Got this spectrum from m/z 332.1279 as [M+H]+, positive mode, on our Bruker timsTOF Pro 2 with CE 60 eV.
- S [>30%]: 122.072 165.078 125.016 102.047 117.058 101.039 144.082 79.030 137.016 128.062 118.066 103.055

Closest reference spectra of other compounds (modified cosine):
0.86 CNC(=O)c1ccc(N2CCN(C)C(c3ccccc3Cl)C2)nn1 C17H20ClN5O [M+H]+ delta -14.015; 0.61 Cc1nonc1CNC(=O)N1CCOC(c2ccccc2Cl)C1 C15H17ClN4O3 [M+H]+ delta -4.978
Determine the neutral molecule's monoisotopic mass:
331.1200
Suggest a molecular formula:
C16H18ClN5O
Which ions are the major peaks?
125.016 C7H6Cl+; 122.072 C6H8N3+; 117.058 C8H7N+; 102.047 C8H6+; 101.039 C8H5+
How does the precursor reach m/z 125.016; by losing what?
C9H13N5O
SMILES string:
CN1CCN(c2ccc(C(N)=O)nn2)CC1c1ccccc1Cl
